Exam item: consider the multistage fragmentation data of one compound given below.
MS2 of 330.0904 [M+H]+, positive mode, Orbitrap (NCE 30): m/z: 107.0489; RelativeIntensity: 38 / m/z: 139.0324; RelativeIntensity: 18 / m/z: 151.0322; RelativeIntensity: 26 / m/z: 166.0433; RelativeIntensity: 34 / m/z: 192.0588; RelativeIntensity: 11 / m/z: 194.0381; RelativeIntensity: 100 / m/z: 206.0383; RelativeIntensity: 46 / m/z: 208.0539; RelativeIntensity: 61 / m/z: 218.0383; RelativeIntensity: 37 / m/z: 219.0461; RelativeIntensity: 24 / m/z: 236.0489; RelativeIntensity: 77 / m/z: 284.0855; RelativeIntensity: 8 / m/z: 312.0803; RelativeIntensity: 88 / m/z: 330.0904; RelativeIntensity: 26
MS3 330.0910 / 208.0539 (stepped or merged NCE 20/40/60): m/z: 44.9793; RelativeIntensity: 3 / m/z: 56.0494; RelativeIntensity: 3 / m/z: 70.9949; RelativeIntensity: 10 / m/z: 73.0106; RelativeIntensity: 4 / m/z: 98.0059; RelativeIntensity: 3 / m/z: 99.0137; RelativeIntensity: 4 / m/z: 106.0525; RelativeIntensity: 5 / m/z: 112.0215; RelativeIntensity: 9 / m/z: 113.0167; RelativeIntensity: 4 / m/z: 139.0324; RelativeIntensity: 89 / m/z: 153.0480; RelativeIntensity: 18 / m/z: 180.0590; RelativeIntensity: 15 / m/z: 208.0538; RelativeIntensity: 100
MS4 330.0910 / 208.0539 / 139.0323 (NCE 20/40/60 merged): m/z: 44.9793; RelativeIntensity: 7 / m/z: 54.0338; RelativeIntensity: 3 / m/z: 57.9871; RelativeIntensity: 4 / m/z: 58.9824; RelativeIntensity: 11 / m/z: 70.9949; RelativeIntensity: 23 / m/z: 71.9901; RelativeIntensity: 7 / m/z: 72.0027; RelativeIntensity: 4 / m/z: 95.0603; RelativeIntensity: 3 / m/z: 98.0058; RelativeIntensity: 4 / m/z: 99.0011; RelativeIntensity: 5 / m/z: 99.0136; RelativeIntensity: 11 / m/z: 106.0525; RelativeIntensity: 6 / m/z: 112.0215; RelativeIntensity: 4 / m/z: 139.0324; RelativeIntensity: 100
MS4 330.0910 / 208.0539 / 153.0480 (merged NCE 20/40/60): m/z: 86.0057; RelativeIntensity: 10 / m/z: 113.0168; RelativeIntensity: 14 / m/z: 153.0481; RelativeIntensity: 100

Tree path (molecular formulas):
C16H16N3O3S+, minus C7H6O2 gives C9H10N3OS+, minus C3H3NO gives C6H7N2S+
C16H16N3O3S+, minus C7H6O2 gives C9H10N3OS+, minus C2HNO gives C7H9N2S+
1. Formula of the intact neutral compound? C16H15N3O3S
2. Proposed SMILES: Cc1nc2scc(C)n2c(=O)c1NC(=O)COc1ccccc1
